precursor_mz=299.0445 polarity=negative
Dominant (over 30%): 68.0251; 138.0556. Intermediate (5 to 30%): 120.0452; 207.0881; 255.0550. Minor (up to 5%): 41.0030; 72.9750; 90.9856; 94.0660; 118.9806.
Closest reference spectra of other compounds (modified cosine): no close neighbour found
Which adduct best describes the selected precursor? [M-H]-
Neutral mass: 300.0528
Write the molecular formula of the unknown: C10H12N4O5S
Which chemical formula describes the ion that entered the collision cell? C10H11N4O5S-
Molecule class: Carboxylic acids and derivatives / Amino acids, peptides, and analogues
Structure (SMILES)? CC1(Cn2ccnn2)C(C(=O)O)N2C(=O)CC2S1(=O)=O
What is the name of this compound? Tazobactam
Which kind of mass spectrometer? Orbitrap ID-X
Collision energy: NCE 20
